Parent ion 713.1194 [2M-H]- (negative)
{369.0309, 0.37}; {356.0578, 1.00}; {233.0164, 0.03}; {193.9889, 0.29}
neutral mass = 357.0646
formula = C16H14F3NO3S
fragments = 193.9889 C6H3F3NOS-
groups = carboxylic acid, amide, benzene ring, thiophene, trifluoromethyl
smiles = CC(CNC(=O)c1cscc1C(F)(F)F)(C(=O)O)c1ccccc1
instrument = Bruker timsTOF Pro 2
collision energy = 20 eV
ccs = 242.8
